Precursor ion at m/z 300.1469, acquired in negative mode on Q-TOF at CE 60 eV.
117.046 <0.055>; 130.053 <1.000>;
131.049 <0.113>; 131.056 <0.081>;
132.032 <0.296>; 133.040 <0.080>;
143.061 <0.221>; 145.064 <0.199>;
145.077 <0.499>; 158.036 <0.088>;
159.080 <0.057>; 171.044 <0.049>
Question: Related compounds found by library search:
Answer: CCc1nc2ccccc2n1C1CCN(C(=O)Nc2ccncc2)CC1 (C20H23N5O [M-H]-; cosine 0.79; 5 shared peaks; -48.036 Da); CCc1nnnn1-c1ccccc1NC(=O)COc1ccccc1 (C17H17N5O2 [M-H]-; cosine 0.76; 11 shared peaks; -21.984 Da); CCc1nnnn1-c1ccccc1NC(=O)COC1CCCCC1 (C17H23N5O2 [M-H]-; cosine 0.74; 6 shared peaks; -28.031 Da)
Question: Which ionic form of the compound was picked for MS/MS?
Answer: [M-H]-
Question: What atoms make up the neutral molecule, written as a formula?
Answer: C15H19N5O2
Question: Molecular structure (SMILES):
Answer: CCc1nnnn1-c1ccccc1NC(=O)C1CCCOC1
